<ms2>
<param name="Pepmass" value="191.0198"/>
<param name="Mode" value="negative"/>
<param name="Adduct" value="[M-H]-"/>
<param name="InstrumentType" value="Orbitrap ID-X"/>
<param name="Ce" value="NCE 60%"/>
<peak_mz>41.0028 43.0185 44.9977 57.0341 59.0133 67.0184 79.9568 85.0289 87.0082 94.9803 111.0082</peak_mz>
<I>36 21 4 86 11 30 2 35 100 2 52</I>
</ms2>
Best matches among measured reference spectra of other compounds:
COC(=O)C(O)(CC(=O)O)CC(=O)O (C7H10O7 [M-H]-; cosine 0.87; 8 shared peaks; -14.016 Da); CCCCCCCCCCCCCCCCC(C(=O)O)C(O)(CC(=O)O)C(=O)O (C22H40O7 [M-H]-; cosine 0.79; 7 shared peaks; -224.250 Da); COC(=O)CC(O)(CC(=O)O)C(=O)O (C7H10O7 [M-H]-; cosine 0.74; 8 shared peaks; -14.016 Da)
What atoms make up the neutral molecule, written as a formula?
C6H8O7
Assign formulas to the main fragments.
111.0082 C5H3O3-, 87.0082 C3H3O3-, 85.0289 C4H5O2-, 67.0184 C4H3O-, 59.0133 C2H3O2-, 57.0341 C3H5O-, 43.0185 C2H3O-, 41.0028 C2HO-
What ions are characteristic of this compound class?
59.0133 = acetate or sugar cross-ring ion
Note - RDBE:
3
Which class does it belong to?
Tricarboxylic acids and derivatives
Top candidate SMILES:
O=C(O)CC(O)(CC(=O)O)C(=O)O
Give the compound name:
citric acid
Which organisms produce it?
Caenorhabditis elegans, Aronia melanocarpa and others
